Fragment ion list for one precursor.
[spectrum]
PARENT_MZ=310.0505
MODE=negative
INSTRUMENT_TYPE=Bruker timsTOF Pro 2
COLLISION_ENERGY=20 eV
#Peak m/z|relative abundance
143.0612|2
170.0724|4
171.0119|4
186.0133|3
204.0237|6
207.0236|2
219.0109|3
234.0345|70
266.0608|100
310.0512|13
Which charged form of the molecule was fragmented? [M-H]-. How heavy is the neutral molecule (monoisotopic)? 311.0576. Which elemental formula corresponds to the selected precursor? C12H12N3O5S-. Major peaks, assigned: 266.0608 C11H12N3O3S-; 234.0345 C10H8N3O2S-; 204.0237 C9H6N3OS-; 171.0119 C7H7O3S-. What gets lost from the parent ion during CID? CO2 (carbon dioxide) to 266.0608. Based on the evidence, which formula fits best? C12H13N3O5S. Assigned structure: COc1ccccc1S(=O)(=O)Nc1cnn(C)c1C(=O)O.
